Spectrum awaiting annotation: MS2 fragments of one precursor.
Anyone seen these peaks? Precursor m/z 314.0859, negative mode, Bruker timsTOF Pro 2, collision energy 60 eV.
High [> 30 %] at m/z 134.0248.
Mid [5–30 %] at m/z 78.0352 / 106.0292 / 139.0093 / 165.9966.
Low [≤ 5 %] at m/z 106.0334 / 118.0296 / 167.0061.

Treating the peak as [M-H]- leaves a neutral of 314.0859 + 1.0073 = 315.0932 Da.
Formula: C17H17NO3S, +0.8 ppm, RDBE 10 (one of 50 candidates at 10 ppm).
Taking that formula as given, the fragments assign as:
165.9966 C7H4NO2S-, loss of C10H12O
139.0093 C6H5NOS-, loss of C11H11O2
118.0296 C7H4NO-, loss of C10H12O2S
Explained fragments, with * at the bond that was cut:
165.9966 *C(=O)Nc1ccc(S(*)=O)cc1
139.0093 *Nc1ccc(S(*)=O)cc1
118.0296 *C(=O)Nc1ccc(*)cc1
On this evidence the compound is N-(4-methanesulfinylphenyl)-3,4-dihydro-2H-1-benzopyran-4-carboxamide (C17H17NO3S), SMILES CS(=O)c1ccc(NC(=O)C2CCOc3ccccc32)cc1.
Stereo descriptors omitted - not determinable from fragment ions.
